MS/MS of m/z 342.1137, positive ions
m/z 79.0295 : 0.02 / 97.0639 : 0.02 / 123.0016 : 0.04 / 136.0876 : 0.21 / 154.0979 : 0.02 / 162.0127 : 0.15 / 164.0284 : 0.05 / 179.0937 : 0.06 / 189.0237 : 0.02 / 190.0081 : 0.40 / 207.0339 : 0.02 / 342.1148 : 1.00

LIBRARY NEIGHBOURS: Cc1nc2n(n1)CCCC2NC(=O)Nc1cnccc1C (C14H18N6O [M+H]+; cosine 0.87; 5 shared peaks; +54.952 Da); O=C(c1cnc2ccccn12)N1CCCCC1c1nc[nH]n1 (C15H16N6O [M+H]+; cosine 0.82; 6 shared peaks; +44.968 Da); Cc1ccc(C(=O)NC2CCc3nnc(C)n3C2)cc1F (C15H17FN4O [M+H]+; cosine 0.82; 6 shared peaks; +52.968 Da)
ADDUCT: [M+H]+
FORMULA: C15H15N7OS
SMILES: C1(NC(=O)c2csc(-c3ncccn3)n2)CCc2nnc(C)n2C1
INSTRUMENT: Bruker timsTOF Pro 2
COLLISION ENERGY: 20/40/60 eV combined
CCS: 179.4
